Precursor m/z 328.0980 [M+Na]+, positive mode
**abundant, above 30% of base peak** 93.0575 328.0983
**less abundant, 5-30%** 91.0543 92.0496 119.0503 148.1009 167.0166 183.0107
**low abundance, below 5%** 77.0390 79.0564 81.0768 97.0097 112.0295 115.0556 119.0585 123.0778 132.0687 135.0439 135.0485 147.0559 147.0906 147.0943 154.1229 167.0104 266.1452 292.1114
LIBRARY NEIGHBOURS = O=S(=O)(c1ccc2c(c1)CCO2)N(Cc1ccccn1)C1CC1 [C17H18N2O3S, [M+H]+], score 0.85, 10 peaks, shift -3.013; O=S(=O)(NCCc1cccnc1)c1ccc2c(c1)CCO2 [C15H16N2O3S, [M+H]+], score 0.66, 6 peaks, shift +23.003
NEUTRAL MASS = 305.1086
FORMULA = C16H19NO3S
PRECURSOR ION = C16H19NNaO3S+
DIAGNOSTIC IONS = 91.0543 = benzyl/tropylium, 77.0390 = phenyl
RDBE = 8
SMILES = c1cccc2c1C(NC(=O)C1CC=CCC1)CCS2(=O)=O
INSTRUMENT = Bruker timsTOF Pro 2
COLLISION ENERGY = stepped 20/40/60 eV
CCS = 175.0
